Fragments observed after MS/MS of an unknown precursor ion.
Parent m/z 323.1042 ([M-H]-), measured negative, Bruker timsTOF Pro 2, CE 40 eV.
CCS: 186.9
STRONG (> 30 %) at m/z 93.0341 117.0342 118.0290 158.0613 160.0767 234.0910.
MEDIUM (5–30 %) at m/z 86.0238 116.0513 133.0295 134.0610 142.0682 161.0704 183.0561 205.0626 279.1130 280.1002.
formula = C18H16N2O4
smiles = O=C(NC1COc2ccccc21)c1cccc(N2CCOC2=O)c1
